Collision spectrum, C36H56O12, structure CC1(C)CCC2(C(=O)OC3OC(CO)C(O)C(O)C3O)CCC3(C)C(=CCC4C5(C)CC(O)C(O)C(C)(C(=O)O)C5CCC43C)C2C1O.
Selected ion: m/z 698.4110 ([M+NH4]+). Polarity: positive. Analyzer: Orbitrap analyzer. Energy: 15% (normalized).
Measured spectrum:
{"mz_values": [180.086,357.300,437.307,455.316,473.327,483.311,501.321,519.331,635.381],
 "intensity_values": [0.13,0.29,0.17,0.92,1.00,0.16,0.92,0.55,0.14]}
